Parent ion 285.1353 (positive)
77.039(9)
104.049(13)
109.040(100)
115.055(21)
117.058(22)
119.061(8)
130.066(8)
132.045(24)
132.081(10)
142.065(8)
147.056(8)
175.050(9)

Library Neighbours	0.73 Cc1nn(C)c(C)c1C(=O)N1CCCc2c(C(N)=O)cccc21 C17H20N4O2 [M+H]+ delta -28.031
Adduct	[M+H]+
Formula	C15H16N4O2
Fragments	132.045 C8H6NO+, 117.058 C8H7N+, 109.040 C5H5N2O+
Smiles	N1(C(=O)c2ccnn2C)CCCc2cc(C(N)=O)ccc21
Name	1-(1-methyl-1H-pyrazole-5-carbonyl)-1,2,3,4-tetrahydroquinoline-6-carboxamide
Instrument	Bruker timsTOF Pro 2
Collision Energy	60 eV
Ccs	170.9
